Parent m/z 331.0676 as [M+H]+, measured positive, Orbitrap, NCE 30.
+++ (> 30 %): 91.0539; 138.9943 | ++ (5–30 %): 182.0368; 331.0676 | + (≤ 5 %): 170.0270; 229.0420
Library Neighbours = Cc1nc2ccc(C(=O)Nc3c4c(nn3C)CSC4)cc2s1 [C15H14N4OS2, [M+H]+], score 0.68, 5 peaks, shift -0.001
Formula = C17H15ClN2OS
Fragments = 182.0368 C9H9ClNO+; 138.9943 C7H4ClO+; 91.0539 C7H7+
Smiles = c1cccc(Cl)c1C(=O)N1CCN=C1SCc1ccccc1
